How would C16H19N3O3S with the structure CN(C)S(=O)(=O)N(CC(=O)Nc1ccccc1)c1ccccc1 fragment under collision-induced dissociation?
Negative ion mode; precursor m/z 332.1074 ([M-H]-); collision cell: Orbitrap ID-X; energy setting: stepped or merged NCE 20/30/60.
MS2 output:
(199.054, 999) (168.081, 719) (332.108, 651) (155.004, 439) (91.042, 390) (92.050, 50) (108.012, 44) (64.970, 36) (63.962, 33) (79.957, 32)
